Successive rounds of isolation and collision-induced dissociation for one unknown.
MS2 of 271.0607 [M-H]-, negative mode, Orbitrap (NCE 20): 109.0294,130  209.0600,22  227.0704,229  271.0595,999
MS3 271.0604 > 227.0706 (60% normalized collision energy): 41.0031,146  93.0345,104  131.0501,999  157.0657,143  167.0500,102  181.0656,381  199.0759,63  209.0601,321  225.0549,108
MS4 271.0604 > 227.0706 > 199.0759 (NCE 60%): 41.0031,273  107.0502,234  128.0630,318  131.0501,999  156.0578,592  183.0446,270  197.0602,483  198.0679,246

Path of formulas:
C15H11O5- -(CO2)-> C14H11O3- -(CO)-> C13H11O2-
{"formula": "C15H12O5", "name": "3-(2,6-dihydroxyphenyl)-4-hydroxy-6-methyl-3H-2-benzofuran-1-one", "smiles": "Cc1cc(O)c2c(c1)C(=O)OC2c1c(O)cccc1O"}
